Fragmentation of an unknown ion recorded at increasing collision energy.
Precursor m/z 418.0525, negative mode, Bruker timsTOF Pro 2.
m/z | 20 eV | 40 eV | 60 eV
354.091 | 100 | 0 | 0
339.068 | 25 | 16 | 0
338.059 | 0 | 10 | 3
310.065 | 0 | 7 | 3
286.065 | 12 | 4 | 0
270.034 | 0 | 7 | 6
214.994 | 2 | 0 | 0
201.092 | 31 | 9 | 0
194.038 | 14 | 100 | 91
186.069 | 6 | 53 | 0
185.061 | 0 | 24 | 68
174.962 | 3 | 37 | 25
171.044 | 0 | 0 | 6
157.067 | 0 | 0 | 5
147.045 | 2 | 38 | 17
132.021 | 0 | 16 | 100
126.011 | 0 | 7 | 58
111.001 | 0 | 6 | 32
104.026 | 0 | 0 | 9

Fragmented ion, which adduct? [M-H]-. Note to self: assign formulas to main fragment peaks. 339.068 C19H15O4S-, 174.962 C6H4ClO2S-, 147.045 C9H7O2-, 111.001 C6H4Cl-. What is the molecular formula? C20H18ClNO5S. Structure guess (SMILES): COc1cccc2cc(CNC(=O)C3(S(=O)(=O)c4ccc(Cl)cc4)CC3)oc12.
